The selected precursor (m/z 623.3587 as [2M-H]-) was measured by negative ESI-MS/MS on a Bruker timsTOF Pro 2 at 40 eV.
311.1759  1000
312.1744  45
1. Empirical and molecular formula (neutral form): C19H24N2O2
2. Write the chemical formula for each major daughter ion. 311.1759 C19H23N2O2-
3. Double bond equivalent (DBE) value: 9
